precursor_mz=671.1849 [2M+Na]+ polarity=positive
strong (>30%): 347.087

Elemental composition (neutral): C15H20N2O2S2. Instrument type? Bruker timsTOF Pro 2. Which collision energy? 20 eV. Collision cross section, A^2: 248.0.
